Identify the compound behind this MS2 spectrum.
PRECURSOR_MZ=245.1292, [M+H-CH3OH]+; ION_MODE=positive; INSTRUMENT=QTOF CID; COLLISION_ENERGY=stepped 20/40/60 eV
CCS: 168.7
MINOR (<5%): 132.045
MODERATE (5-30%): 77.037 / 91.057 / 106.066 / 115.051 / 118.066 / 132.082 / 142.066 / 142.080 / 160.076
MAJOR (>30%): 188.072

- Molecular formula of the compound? C15H20N2O3
- Molecular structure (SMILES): CCN1CC(C(=O)Nc2ccccc2COC)CC1=O
